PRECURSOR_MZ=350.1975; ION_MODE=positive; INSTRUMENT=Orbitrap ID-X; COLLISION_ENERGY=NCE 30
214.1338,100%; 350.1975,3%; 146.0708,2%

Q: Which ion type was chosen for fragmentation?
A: [M+H]+
Q: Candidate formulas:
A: C20H23N5O (-0.1 ppm), C15H23F4N5 (+3.6 ppm), C17H29F2NO2S (+4.3 ppm), C18H28N3O2P (-4.8 ppm); 15 CHNOPSFCl formulas within 5 ppm
Q: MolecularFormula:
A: C20H23N5O
Q: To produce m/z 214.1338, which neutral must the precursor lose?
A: C7H8N2O
Q: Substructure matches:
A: benzene ring; piperidine; imidazole
Q: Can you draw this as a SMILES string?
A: c1ccc2[nH]c(N3CCC(COc4ccc(C5CC5)nn4)CC3)nc2c1
